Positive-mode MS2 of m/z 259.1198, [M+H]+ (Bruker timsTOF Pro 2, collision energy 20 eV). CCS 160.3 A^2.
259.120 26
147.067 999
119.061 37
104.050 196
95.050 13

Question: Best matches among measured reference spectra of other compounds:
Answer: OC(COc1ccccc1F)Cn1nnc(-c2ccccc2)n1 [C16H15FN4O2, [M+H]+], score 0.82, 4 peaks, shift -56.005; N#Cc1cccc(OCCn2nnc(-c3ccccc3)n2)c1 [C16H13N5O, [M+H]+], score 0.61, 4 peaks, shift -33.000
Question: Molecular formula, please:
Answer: C13H14N4O2
Question: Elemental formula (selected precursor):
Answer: C13H15N4O2+
Question: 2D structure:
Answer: O=C(O)C1(n2nnc(-c3ccccc3)n2)CCCC1
Question: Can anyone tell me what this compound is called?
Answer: 1-(5-phenyl-2H-1,2,3,4-tetrazol-2-yl)cyclopentane-1-carboxylic acid
